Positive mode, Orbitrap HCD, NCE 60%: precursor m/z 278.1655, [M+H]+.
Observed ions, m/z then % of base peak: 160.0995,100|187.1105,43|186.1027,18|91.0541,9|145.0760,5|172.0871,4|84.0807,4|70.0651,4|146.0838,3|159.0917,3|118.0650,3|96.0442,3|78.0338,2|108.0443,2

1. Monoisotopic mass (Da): 277.1579
2. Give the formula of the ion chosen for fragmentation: C18H20N3+
3. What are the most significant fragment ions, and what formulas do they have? 187.1105 C11H13N3+; 186.1027 C11H12N3+; 91.0541 C7H7+
4. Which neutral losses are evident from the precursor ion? C7H8 (toluene) to 186.1027
5. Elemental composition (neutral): C18H19N3
6. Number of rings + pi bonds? 11
7. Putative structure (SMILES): Cc1nc(-c2cccc(NCc3ccccc3)c2)[nH]c1C
